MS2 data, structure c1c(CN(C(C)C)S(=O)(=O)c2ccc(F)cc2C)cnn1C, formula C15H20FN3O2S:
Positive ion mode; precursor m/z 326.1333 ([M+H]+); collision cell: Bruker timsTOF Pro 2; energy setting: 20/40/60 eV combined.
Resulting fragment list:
           peak_mz  RelativeIntensity         annotation
          326.1343                100      C15H21FN3O2S+
          244.0811                  9       C11H15FNO2S+
          202.0343                 21         C8H9FNO2S+
          173.0077                 17          C7H6FO2S+
          138.1035                 60
          109.0455                 13             C7H6F+
           95.0611                 34
